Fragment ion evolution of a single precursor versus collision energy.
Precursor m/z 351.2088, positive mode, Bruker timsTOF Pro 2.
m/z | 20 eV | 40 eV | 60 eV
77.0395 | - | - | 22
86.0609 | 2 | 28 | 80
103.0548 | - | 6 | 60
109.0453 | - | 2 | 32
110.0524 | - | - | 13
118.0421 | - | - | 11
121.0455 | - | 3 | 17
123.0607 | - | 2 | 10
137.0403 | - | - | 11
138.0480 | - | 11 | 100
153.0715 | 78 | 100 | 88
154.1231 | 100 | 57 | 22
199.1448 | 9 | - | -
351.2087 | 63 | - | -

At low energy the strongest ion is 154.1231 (C9H16NO+), but at high energy 138.0480 (C8H7FO+) outgrows it.
adduct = [M+H]+
fragments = 154.1231 C9H16NO+, 153.0715 C9H10FO+, 138.0480 C8H7FO+, 137.0403 C8H6FO+, 121.0455 C8H6F+, 109.0453 C7H6F+, 86.0609 C4H8NO+
formula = C19H27FN2O3
smiles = c1c(C(C)NC(=O)C2COCCN2C2CCCC2)ccc(OC)c1F
